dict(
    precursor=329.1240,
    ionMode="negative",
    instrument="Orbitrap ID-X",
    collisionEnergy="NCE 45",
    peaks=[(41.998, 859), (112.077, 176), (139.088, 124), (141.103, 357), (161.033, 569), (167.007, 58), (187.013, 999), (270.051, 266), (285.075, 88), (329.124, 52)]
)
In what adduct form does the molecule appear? [M-H]-
Formula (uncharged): C14H17F3N4O2
Which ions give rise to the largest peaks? 270.051 C11H7F3N3O2-, 187.013 C7H2F3N2O-, 161.033 C6H4F3N2-, 141.103 C7H13N2O-, 41.998 CNO-
Compound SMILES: CC(C)C1C(=O)NCCN1C(=O)Nc1ccc(C(F)(F)F)nc1
